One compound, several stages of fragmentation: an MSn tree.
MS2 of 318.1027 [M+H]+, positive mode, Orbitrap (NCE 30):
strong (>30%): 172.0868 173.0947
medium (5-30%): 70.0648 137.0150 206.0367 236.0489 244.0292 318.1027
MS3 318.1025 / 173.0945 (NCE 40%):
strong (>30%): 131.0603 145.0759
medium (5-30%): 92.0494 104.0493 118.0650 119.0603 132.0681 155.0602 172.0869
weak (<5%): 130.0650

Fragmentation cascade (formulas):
C14H16N5O2S+, minus C4H5N2O2S gives C10H11N3+
Formula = C14H15N5O2S
Smiles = Cc1cc(NS(=O)(=O)c2cnn(C)c2)n(-c2ccccc2)n1
